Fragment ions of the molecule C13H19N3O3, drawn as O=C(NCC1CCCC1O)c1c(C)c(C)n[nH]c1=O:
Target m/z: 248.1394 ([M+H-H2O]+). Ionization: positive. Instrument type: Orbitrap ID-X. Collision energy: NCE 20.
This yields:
**Large [over 30%]** 81.0695 [C6H9+] 168.0768 [C7H10N3O2+] 248.1398 [C13H18N3O2+]
**Medium [5 to 30%]** 150.0659 [C7H8N3O+] 180.0768 [C8H10N3O2+]
**Small [up to 5%]** 230.1297 [C13H16N3O+]
